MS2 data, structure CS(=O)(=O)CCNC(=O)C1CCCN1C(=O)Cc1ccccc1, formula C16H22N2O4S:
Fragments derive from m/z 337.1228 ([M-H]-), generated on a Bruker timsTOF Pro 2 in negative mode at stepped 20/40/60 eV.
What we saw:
Intense (30-100%): 219.0810 [C8H15N2O3S-],78.9863 [CH3O2S-] | Moderate (5-30%): 93.0018 [C2H5O2S-],337.1245 [C16H21N2O4S-],63.9623 [O2S-],113.0727 [C5H9N2O-] | Faint (0-5%): 77.9780 [CH2O2S-]
Collision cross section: 180.3
